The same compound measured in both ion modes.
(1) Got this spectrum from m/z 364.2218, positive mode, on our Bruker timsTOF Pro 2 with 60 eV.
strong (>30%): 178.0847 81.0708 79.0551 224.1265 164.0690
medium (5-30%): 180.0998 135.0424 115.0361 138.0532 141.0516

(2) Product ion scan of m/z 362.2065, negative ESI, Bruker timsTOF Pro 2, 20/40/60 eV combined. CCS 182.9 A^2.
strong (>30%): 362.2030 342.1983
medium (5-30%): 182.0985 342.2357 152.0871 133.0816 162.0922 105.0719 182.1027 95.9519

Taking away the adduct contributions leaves 363.2145 from 364.2218 as [M+H]+; 363.2138 from 362.2065 as [M-H]-.
{"formula": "C17H28F3N3O2", "fragments": "from the [M+H]+ precursor, 224.1265 C10H17F3NO+, 180.0998 C8H13F3N+, 178.0847 C8H11F3N+, 164.0690 C7H9F3N+, 81.0708 C6H9+", "smiles": "NCC1CCC(NC(=O)N2CCC(C(F)(F)F)C3(CCOCC3)C2)C1"}
